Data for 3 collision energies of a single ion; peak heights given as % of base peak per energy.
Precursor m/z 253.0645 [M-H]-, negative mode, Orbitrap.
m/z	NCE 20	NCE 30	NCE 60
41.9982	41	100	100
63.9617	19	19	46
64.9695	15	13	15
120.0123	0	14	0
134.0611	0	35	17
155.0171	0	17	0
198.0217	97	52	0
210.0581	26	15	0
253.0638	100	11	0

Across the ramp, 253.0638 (C11H13N2O3S-) is the base peak at the low end and 41.9982 (CNO-) at the high end.
Q: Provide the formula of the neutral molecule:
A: C11H14N2O3S
Q: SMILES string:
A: Cc1ccc(S(=O)(=O)NC2CC2)cc1C(N)=O
